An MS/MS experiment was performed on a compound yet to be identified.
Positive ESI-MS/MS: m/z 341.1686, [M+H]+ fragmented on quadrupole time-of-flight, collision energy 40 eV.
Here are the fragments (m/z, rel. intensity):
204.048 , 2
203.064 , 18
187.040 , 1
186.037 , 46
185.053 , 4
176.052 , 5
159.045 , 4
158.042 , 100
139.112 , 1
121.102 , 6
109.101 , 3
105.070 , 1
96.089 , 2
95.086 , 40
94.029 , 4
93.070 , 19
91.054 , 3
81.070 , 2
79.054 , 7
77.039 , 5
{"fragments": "203.064 C8H9F2N2O2+, 186.037 C8H6F2NO2+, 185.053 C8H7F2N2O+, 158.042 C7H6F2NO+, 95.086 C7H11+, 93.070 C7H9+, 79.054 C6H7+, 77.039 C6H5+", "formula": "C17H22F2N2O3", "rdbe": "7", "groups": "amide, pyridine", "smiles": "c1ccc(C(=O)NC2CCCC23CCOCC3)nc1OCC(F)F"}
